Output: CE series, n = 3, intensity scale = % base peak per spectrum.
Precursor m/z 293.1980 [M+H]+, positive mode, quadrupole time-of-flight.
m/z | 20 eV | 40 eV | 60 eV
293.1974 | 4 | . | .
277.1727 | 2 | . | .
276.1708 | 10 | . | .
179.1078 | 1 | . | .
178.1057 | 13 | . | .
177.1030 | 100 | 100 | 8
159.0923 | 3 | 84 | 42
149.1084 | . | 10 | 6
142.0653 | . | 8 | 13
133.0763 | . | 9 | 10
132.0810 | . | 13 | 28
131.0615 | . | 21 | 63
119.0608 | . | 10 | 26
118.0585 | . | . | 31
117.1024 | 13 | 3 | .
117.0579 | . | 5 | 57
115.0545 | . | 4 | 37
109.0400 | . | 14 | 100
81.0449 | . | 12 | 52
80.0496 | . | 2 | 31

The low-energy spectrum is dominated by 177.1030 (C10H13N2O+), the high-energy spectrum by 109.0400 (C5H5N2O+).
Fragments: 177.1030 C10H13N2O+, 159.0923 C10H11N2+, 149.1084 C9H13N2+, 133.0763 C8H9N2+, 132.0810 C9H10N+, 131.0615 C8H7N2+, 119.0608 C7H7N2+, 117.1024 C5H13N2O+
Formula: C15H24N4O2
Smiles: CC(C)N(CC(N)=O)C(=O)c1c[nH]nc1C1CCCCC1
Name: 2-[1-(3-cyclohexyl-1H-pyrazol-4-yl)-N-(propan-2-yl)formamido]acetamide
